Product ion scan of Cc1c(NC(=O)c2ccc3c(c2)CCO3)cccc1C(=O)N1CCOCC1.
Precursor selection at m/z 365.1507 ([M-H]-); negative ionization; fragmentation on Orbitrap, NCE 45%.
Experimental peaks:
41.9980 238 CNO-
106.0657 55 C7H8N-
119.0496 784 C8H7O-
132.0448 144 C8H6NO-
146.0014 145
150.0553 33 C8H8NO2-
176.0345 304
233.0835 32
234.0915 161 C16H12NO-
245.0923 218 C13H13N2O3-
252.1023 368 C16H14NO2-
278.0815 107 C17H12NO3-
296.0923 83 C17H14NO4-
347.1393 999 C21H19N2O3-
365.1499 902 C21H21N2O4-
